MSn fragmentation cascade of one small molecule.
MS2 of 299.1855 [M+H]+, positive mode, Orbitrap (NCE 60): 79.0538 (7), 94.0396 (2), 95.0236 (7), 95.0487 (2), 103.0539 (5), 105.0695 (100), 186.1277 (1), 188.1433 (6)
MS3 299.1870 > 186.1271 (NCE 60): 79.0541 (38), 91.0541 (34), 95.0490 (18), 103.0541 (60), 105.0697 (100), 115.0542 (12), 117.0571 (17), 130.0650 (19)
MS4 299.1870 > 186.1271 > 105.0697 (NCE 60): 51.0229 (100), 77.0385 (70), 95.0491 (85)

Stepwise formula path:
C17H23N4O+ -(C4H7N3O)-> C13H16N+ -(C5H7N)-> C8H9+
formula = C17H22N4O
smiles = c1cc(C(=O)NC2CCN(CCc3ccccc3)CC2)[nH]n1
